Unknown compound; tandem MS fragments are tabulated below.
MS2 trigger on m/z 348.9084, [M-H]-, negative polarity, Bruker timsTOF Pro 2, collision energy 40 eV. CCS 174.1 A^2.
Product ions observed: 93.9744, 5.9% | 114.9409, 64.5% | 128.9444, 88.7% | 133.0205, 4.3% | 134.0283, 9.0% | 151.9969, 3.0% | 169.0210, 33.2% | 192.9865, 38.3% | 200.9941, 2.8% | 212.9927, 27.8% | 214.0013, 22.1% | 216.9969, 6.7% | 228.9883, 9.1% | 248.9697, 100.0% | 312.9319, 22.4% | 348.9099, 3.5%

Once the [M-H]- adduct is accounted for, M = 348.9084 + 1.0073 = 349.9157 Da.
A 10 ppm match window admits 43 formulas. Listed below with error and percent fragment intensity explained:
C12H9Cl2O2PS2 -0.5 ppm, 91%
C11H5Cl2FN2O2S2 +0.9 ppm, 100%
C10H5ClFN2O3PS2 +1.4 ppm, 93%
C7H6ClF2N2O4PS2 -1.8 ppm, 93%
C8H6Cl2F2N2O3S2 -2.3 ppm, 100%
Coverage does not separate C11H5Cl2FN2O2S2 from C8H6Cl2F2N2O3S2; the formula is C11H5Cl2FN2O2S2 (+0.9 ppm, RDBE 9).
Interpretation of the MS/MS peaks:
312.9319 C11H3ClFN2O2S2-, loss of hydrogen chloride (ClH)
134.0283 C7H3FN2-, loss of C4HCl2O2S2
133.0205 C7H2FN2-, loss of C4H2Cl2O2S2
114.9409 C4ClS-, loss of C7H4ClFN2O2S
Which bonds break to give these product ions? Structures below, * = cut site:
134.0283 *Nc1ccc(F)cc1C#N
133.0205 *Nc1ccc(F)cc1C#N
So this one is 2,5-dichloro-N-(2-cyano-4-fluorophenyl)thiophene-3-sulfonamide, C11H5Cl2FN2O2S2, with SMILES N#Cc1cc(F)ccc1NS(=O)(=O)c1cc(Cl)sc1Cl.
